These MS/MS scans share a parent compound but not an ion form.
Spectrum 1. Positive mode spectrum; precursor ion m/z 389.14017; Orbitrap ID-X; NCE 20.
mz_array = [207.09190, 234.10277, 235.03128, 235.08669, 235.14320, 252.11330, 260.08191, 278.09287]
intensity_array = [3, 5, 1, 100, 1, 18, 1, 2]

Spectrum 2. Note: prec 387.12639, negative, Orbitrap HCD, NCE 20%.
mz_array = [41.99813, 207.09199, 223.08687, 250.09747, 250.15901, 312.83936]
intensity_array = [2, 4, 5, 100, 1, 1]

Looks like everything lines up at 388.1329 from 389.14017 as [M+H]+, 388.1337 from 387.12639 as [M-H]- neutral.
Formula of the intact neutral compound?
C22H17FN4O2
Annotate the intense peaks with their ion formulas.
from the [M-H]- precursor, 250.09747 C15H12N3O-; 223.08687 C14H11N2O-; 207.09199 C14H11N2-
Give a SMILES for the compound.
c1(NC(=O)NC2N=C(c3ccccc3)c3ccccc3NC2=O)ccccc1F
